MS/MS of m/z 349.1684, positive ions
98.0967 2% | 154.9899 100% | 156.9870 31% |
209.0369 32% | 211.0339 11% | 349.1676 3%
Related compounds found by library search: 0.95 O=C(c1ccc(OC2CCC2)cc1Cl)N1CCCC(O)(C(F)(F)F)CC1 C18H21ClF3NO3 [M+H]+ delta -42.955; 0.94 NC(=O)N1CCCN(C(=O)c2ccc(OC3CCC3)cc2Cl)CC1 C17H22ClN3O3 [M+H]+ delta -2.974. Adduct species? [M+H]+. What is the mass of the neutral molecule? 348.1605. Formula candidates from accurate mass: C19H25ClN2O2 (+1.9 ppm), C10H21FN10OS (+1.9 ppm), C18H30Cl2O2 (-3.3 ppm), C12H27F2N2O5P (-4.1 ppm), C13H27ClF2N2O4 (-4.6 ppm); 59 CHNOPSFCl formulas within 10 ppm. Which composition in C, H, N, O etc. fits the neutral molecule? C19H25ClN2O2. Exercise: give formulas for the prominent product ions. 209.0369 C11H10ClO2+; 154.9899 C7H4ClO2+. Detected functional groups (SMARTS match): amide; tertiary amine; benzene ring; pyrrolidine; aryl chloride. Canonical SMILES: CN1C2CCC1CN(C(=O)c1ccc(OC3CCC3)cc1Cl)CC2. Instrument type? Bruker timsTOF Pro 2. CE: 40 eV. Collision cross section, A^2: 185.9.
